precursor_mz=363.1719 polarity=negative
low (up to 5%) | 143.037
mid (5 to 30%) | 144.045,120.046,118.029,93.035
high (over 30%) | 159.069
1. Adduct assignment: [M-H]-
2. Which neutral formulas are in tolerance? C16H29ClF4O2 (-0.1 ppm), C22H24N2O3 (+1.3 ppm), C16H30Cl2N4O (-1.3 ppm), C11H26F2N4O7 (+6.1 ppm), C16H29ClN2O5 (+7.4 ppm); 62 CHNOPSFCl formulas within 10 ppm
3. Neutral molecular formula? C22H24N2O3
4. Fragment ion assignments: 159.069 C10H9NO-; 144.045 C9H6NO-; 120.046 C7H6NO-
5. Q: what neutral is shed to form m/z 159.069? C12H14NO2
6. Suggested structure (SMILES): CC1(C)C(=O)Nc2cc(C(=O)NCc3ccccc3OCC3CC3)ccc21
7. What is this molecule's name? N-{[2-(cyclopropylmethoxy)phenyl]methyl}-3,3-dimethyl-2-oxo-2,3-dihydro-1H-indole-6-carboxamide
8. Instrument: Bruker timsTOF Pro 2
9. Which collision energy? 60 eV
10. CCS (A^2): 196.2
